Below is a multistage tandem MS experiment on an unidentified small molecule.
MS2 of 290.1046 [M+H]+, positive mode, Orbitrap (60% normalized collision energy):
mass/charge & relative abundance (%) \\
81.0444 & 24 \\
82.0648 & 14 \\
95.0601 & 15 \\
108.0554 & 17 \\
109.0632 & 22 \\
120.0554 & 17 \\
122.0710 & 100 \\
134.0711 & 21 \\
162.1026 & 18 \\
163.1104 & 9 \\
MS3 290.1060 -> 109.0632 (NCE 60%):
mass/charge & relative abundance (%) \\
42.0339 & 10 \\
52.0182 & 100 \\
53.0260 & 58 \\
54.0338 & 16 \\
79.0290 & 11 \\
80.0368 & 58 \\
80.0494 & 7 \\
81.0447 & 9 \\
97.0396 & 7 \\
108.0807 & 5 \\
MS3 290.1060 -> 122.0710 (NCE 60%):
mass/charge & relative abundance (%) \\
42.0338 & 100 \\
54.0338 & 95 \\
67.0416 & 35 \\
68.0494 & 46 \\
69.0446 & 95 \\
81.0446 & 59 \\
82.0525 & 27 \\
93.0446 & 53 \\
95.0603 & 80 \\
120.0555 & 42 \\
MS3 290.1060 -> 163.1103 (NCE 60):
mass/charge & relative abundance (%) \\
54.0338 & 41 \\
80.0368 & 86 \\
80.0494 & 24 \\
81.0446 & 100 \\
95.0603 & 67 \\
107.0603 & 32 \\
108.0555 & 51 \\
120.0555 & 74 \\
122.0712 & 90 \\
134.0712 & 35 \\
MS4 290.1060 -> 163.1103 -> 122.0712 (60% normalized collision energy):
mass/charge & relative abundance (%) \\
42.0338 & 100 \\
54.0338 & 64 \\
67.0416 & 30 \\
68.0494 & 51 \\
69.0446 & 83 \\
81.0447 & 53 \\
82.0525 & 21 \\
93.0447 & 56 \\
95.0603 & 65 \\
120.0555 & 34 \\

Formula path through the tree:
C15H17ClN3O+ -(C10H10ClO)-> C5H7N3+
C15H17ClN3O+ -(C9H9ClO)-> C6H8N3+
C15H17ClN3O+ -(C6H4ClO)-> C9H13N3+ -(C3H5)-> C6H8N3+
1. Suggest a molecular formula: C15H16ClN3O
2. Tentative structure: Clc1ccccc1OC1CCN(c2cnccn2)CC1
